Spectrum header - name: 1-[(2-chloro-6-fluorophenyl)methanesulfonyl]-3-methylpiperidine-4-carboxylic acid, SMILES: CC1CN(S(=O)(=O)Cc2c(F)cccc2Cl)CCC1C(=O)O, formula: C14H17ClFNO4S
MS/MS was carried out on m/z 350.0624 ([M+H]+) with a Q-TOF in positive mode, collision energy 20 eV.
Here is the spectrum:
Mass       intensity
---------------------
126.0920   5
142.0870   26
143.0066   100
268.0908   8
286.1004   56
